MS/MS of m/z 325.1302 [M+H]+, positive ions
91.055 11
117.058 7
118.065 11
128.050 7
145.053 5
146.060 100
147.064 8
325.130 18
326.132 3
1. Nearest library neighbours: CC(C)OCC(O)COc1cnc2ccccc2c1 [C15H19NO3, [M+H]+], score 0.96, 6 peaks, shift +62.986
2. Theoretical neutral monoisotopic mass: 324.1222
3. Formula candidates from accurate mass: C11H22Cl2N6O (-0.9 ppm), C17H16N4O3 (+2.1 ppm), C11H18F2N4O5 (-4.9 ppm), C9H21ClN8OS (-5.7 ppm), C7H17ClF4N8 (+8.8 ppm); 49 CHNOPSFCl formulas within 10 ppm
4. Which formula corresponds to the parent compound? C17H16N4O3
5. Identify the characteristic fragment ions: 91.055 = benzyl/tropylium
6. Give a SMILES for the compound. O=C(NCc1ccc2c(c1)CNC2=O)c1cc(=O)[nH]c(C2CC2)n1
7. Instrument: Bruker timsTOF Pro 2
8. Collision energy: stepped 20/40/60 eV
9. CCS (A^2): 190.8
